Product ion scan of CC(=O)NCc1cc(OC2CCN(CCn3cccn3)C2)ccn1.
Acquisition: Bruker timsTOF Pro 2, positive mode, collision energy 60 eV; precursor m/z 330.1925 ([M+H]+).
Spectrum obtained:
77.040 = 3 "C6H5+", 80.050 = 3 "C5H6N+", 81.058 = 3 "C5H7N+", 94.065 = 8 "C6H8N+", 95.061 = 5 "C5H7N2+", 96.081 = 100 "C6H10N+", 108.045 = 13 "C6H6NO+", 125.071 = 6 "C6H9N2O+"
CCS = 172.0
